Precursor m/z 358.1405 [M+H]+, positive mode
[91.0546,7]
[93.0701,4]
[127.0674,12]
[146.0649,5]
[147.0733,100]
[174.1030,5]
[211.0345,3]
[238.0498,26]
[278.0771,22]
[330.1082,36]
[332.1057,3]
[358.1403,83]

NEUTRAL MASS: 357.1323
FORMULA: C16H21F2N3O2S
FRAGMENTS: 330.1082 C14H18F2N3O2S+, 278.0771 C10H14F2N3O2S+, 211.0345 C6H9F2N2O2S+, 147.0733 C6H9F2N2+, 93.0701 C7H9+, 91.0546 C7H7+
NAME: 4-{[4-(difluoromethyl)-1,3-dimethyl-1H-pyrazol-5-yl]sulfonyl}-4-azatricyclo[5.2.2.0,2,6]undec-8-ene
SMILES: Cc1nn(C)c(S(=O)(=O)N2CC3C4C=CC(CC4)C3C2)c1C(F)F
INSTRUMENT: Bruker timsTOF Pro 2
COLLISION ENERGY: 40 eV
CCS: 176.8
